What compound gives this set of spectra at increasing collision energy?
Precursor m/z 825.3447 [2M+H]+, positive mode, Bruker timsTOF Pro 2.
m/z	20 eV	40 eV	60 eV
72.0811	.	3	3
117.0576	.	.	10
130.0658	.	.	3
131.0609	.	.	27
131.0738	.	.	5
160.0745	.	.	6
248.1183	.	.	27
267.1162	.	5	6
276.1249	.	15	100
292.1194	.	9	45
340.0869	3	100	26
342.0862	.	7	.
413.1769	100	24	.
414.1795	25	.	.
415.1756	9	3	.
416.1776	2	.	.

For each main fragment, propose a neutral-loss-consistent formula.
276.1249 C16H14N5+, 117.0576 C8H7N+
What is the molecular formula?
C20H24N6O2S
In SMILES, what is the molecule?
CCN(CC)S(=O)(=O)c1ccc2c(c1)CCN2Cc1nnnn1-c1ccccc1
